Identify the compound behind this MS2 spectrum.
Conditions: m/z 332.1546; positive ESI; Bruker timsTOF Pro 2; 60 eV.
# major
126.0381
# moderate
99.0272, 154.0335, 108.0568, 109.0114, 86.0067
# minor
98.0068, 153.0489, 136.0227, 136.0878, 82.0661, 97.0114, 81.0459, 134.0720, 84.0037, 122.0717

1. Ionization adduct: [M+H]+
2. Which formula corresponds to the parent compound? C16H21N5OS
3. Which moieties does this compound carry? amide, thiazole
4. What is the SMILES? CC(C)c1scnc1C(=O)N1CCCN(c2cccnn2)CC1
